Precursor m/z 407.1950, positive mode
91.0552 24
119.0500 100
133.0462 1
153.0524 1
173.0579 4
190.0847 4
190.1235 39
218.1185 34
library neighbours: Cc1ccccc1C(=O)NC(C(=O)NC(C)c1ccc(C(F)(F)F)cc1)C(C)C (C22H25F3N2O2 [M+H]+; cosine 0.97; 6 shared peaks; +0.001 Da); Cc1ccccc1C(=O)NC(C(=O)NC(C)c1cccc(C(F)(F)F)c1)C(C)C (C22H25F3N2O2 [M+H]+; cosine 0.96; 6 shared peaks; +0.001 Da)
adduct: [M+H]+
neutral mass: 406.1868
formula: C22H25F3N2O2
precursor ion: C22H26F3N2O2+
fragments: 218.1185 C13H16NO2+; 190.0847 C9H11F3N+; 173.0579 C9H8F3+
rdbe: 10
smiles: c1cc(C(F)(F)F)ccc1CCNC(=O)C(NC(=O)c1ccccc1C)C(C)C
name: 3-methyl-2-[(2-methylphenyl)formamido]-N-{2-[4-(trifluoromethyl)phenyl]ethyl}butanamide
instrument: Bruker timsTOF Pro 2
collision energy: stepped 20/40/60 eV
ccs: 192.2
